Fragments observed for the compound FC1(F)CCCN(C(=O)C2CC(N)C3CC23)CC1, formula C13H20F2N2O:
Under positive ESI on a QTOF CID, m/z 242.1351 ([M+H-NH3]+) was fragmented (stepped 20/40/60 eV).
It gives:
<x>242.136 162.073 142.067 113.040 100.056 99.061 79.055 77.039</x>
<ab>0.81 1.00 0.31 0.05 0.06 0.32 0.40 0.28</ab>
<annotation>"C13H18F2NO+" "C7H10F2NO+" "C7H9FNO+" "" "C5H7FN+" "C6H8F+" "C6H7+" "C6H5+"</annotation>
